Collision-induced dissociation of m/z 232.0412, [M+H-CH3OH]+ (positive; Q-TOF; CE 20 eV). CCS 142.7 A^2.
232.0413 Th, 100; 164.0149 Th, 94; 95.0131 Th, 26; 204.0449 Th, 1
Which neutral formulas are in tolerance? C7H16Cl2FN3O2 (-0.8 ppm), C14H6FN5 (-2.2 ppm), C13H10FNO4 (+2.9 ppm), C10H15Cl2N3O (+3.5 ppm), C8H13N3O5S (+9.7 ppm); 27 CHNOPSFCl formulas within 10 ppm
Identify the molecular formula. C13H10FNO4
Which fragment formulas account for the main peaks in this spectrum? 164.0149 C8H3FNO2+; 95.0131 C5H3O2+
Give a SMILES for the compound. COC(=O)c1ccc(F)cc1NC(=O)c1ccoc1
